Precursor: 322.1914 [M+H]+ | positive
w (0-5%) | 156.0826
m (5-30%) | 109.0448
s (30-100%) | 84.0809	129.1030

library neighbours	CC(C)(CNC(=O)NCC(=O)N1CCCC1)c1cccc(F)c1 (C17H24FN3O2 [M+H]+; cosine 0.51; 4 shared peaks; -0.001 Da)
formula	C17H24FN3O2
diagnostic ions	109.0448 = fluorobenzyl
smiles	CC(C)(CNC(=O)NC1CCCCNC1=O)c1ccc(F)cc1
name	3-[2-(4-fluorophenyl)-2-methylpropyl]-1-(2-oxoazepan-3-yl)urea
instrument	Bruker timsTOF Pro 2
collision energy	40 eV
ccs	250.0
